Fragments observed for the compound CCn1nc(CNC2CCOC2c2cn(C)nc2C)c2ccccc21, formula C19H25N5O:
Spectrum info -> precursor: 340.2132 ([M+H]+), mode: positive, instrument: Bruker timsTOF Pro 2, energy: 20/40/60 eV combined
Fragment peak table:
- 77.0397|4 <C6H5+>
- 104.0504|6 <C7H6N+>
- 109.0768|5 <C6H9N2+>
- 131.0612|56 <C8H7N2+>
- 159.0924|100 <C10H11N2+>
- 165.1032|3 <C9H13N2O+>
- 267.1609|5
- 340.2145|2 <C19H26N5O+>
